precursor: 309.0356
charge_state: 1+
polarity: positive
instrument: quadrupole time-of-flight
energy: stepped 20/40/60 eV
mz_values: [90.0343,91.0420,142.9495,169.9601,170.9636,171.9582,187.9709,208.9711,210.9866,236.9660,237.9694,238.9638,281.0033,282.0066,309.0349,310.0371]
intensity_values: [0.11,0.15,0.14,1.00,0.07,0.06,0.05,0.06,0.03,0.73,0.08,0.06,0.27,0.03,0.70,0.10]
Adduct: [M+H]+
Formula: C12H13BrN4O
Neutral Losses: C2H4 (ethylene) to 281.0033
Smiles: CCOc1cc(NCc2cc(Br)ccn2)ncn1
Name: N-[(4-bromopyridin-2-yl)methyl]-6-ethoxypyrimidin-4-amine
